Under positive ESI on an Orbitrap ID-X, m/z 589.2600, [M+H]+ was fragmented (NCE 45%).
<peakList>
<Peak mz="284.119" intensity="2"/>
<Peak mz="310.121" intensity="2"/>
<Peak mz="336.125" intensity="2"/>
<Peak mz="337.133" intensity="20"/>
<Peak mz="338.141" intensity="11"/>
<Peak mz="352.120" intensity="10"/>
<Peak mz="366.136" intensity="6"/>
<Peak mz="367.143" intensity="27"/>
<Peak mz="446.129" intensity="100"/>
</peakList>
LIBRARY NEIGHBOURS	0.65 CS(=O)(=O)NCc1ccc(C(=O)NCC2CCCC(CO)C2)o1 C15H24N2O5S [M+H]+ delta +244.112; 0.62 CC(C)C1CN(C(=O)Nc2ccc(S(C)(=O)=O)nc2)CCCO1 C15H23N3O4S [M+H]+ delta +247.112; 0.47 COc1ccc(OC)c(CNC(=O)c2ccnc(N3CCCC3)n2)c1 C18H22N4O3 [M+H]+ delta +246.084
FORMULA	C28H37FN6O5S
FRAGMENTS	366.136 C19H17FN5O2+; 352.120 C18H15FN5O2+; 338.141 C18H17FN5O+
CLASS	Diazines / Pyrimidines and pyrimidine derivatives
SMILES	C1CN(c2nc(-c3cnc(OC)c(NS(C)(=O)=O)c3)c3cc(F)cc(CN4CCC(C(C)(C)O)CC4)c3n2)CCO1
NAME	linperlisib
